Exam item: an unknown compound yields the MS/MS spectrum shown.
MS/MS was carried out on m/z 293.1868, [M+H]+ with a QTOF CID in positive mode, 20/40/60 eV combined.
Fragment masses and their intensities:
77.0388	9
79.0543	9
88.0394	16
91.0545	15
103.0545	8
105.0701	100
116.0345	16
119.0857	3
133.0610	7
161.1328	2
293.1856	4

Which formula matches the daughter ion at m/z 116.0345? C4H6NO3+. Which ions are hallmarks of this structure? 77.0388 = phenyl. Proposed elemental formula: C16H24N2O3. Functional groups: amide; methoxy; carbamate; benzene ring. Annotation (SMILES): CCC(NC(=O)CNC(=O)OC)C(C)(C)c1ccccc1. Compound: methyl N-{[(2-methyl-2-phenylpentan-3-yl)carbamoyl]methyl}carbamate.
